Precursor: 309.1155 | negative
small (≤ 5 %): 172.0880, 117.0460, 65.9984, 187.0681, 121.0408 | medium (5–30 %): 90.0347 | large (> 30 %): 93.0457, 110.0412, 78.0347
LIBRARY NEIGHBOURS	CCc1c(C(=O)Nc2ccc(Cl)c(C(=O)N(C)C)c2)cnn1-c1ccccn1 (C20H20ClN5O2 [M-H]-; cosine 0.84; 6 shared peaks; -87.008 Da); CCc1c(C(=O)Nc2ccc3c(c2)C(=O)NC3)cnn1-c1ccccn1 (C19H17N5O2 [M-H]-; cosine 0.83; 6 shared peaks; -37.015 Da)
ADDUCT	[M-H]-
NEUTRAL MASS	310.1230
FORMULA	C17H15FN4O
SMILES	c1(CC)c(C(=O)Nc2cccc(F)c2)cnn1-c1ccccn1
INSTRUMENT	Orbitrap ID-X
COLLISION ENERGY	NCE 60
